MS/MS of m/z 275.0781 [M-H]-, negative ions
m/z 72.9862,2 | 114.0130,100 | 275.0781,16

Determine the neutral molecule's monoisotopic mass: 276.0856
Which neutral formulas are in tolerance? C10H14F2N4OS (-0.9 ppm), C8H17FO9 (-1.0 ppm), C12H12N4O4 (-1.7 ppm), C12H15ClF2N2O (+4.6 ppm), C10H19F3OS2 (+8.8 ppm); 32 CHNOPSFCl formulas within 10 ppm
Identify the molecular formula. C10H14F2N4OS
What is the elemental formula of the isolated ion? C10H13F2N4OS-
Major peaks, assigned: 114.0130 C3H4N3S-
Proposed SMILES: Cc1nnc(NC(=O)NCCC2CC(F)(F)C2)s1
Instrument: Bruker timsTOF Pro 2
Collision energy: 20 eV
Collision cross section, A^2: 163.6
